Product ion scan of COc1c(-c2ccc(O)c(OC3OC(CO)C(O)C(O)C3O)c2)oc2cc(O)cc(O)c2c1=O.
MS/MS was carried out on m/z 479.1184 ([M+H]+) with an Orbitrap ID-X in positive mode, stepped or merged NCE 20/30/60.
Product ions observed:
mass/charge | rel. int. | Ion
---: | ---: | ---:
85.0280 | 4 | C4H5O2+
228.0420 | 2 | 
247.0602 | 3 | 
274.0475 | 6 | C14H10O6+
301.0349 | 10 | C15H9O7+
302.0426 | 73 | C15H10O7+
317.0658 | 100 | C16H13O7+
479.1183 | 21 | C22H23O12+
